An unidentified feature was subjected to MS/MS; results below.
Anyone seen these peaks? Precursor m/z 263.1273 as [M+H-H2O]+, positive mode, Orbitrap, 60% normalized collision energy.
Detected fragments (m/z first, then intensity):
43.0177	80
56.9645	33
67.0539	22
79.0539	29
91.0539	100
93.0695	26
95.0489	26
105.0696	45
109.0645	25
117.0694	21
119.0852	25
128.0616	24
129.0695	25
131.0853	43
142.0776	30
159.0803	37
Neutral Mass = 280.1311
Precursor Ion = C15H19O4+
Fragments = 159.0803 C11H11O+, 142.0776 C11H10+, 131.0853 C10H11+, 105.0696 C8H9+, 43.0177 C2H3O+
Formula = C15H20O5
Rdbe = 6
Class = Prenol lipids
Np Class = Terpenoids > Sesquiterpenoids
Groups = lactone
Smiles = C=C1C(=O)OC2OC3(C)CCC4C(C)CCC1C24OO3
Name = Artemisitene
Main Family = Asteraceae
